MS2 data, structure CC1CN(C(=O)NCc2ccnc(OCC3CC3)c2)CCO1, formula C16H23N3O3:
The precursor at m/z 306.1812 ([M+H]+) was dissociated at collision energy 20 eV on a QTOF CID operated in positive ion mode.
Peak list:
252.135: 100 "C12H18N3O3+",
306.181: 19 "C16H24N3O3+",
102.092: 12 "C5H12NO+",
151.051: 8 "C7H7N2O2+",
205.098: 5 "C11H13N2O2+"
